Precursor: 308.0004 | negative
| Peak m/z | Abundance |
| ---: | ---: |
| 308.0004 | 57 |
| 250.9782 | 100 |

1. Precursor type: [M-H]-
2. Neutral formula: C13H9Cl2N3O2
3. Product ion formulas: 250.9782 C11H5Cl2N2O-
4. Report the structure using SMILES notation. Cn1c(=O)c(C#N)cn(Cc2ccc(Cl)c(Cl)c2)c1=O
5. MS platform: Orbitrap ID-X
6. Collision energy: NCE 20/30/60 merged
